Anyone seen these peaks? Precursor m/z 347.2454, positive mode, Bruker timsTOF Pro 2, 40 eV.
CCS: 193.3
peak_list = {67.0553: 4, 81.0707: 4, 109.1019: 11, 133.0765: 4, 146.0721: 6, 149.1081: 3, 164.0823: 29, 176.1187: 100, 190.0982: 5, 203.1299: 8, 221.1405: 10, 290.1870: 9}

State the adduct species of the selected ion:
[M+H]+
Neutral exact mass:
346.2369
Key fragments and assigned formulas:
176.1187 C10H14N3+; 164.0823 C8H10N3O+; 109.1019 C8H13+
Elemental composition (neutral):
C19H30N4O2
Identify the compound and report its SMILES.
N(C(=O)c1cccc(N2CCN(C)CC2)n1)C(CCO)C1CCCC1
